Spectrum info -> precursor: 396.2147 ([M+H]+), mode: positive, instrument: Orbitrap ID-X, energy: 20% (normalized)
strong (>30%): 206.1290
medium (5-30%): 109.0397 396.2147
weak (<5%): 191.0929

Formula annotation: C20H25N7O2. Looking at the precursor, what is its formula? C20H26N7O2+. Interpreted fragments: 206.1290 C11H16N3O+; 109.0397 C5H5N2O+. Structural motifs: amide, piperidine, imidazole, pyrazole, pyrimidine. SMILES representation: c1ncc(C(=O)N2CCC(COc3cc(-n4nc(C)cc4C)ncn3)CC2)n1C.
